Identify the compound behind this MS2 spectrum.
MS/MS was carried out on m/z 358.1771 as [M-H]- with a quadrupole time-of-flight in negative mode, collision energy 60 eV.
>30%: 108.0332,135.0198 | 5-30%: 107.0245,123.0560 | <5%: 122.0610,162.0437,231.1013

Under [M-H]-, neutral M equals 358.1771 + 1.0073 = 359.1844 Da.
Of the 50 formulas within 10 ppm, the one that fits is C19H25N3O4 (-0.4 ppm, RDBE 9).
Proposed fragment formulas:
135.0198 C6H3N2O2-, loss of C13H21NO2
123.0560 C6H7N2O-, loss of C13H17NO3
108.0332 C5H4N2O-, loss of C14H20NO3
107.0245 C5H3N2O-, loss of C14H21NO3
Structural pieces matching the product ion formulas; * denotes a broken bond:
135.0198 *Oc1ccc(NC(*)=O)cn1
123.0560 *Nc1ccc(OC)nc1
108.0332 *Nc1ccc(O*)nc1
107.0245 *Nc1ccc(O*)nc1
Match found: C19H25N3O4 / COc1ccc(NC(=O)C2CC3CCC2N3C(=O)C2CCOCC2)cn1
